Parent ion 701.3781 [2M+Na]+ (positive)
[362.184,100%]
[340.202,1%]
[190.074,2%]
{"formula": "C20H25N3O2", "fragments": "362.184 C20H25N3NaO2+", "instrument": "Bruker timsTOF Pro 2", "collision_energy": "40 eV", "ccs": "275.0"}
